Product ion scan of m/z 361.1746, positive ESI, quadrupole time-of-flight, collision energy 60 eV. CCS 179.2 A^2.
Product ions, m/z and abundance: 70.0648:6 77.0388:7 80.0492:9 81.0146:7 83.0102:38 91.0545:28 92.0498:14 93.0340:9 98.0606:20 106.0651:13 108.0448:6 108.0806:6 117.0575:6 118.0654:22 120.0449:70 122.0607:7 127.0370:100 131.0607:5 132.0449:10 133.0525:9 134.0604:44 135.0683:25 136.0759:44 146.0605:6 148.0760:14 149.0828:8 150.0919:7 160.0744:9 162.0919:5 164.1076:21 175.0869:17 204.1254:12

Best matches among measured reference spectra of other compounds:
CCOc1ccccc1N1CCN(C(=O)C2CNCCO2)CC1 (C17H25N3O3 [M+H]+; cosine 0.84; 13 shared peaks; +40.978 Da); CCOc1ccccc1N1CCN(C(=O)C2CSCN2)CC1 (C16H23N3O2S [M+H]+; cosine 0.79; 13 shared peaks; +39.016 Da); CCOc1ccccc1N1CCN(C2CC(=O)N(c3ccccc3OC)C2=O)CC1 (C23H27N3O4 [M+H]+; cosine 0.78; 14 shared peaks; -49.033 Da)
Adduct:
[M+H]+
Which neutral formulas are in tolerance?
C9H26Cl2N10O (+1.4 ppm), C17H23F3N2O3 (+3.5 ppm), C12H30ClN4O4P (-5.5 ppm), C12H22ClFN10 (-7.8 ppm), C25H25Cl (+7.9 ppm); 68 CHNOPSFCl formulas within 10 ppm
What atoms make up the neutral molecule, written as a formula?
C17H23F3N2O3
Fragment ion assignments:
136.0759 C8H10NO+; 134.0604 C8H8NO+; 127.0370 C4H6F3O+; 120.0449 C7H6NO+; 83.0102 C2H2F3+
Seeing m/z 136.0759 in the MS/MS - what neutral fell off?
C9H14F3NO2
From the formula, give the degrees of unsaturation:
6
Top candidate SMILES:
CCOc1ccccc1N1CCN(C(=O)C(C)OCC(F)(F)F)CC1
